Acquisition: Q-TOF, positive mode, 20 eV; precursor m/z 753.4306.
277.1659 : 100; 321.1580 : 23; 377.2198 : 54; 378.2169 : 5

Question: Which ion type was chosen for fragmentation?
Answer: [2M+H]+
Question: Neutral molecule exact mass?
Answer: 376.2111
Question: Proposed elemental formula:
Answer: C19H28N4O4
Question: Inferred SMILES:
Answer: CC1C(C(=O)Nc2cccc(NC(N)=O)c2)CCCN1C(=O)OC(C)(C)C
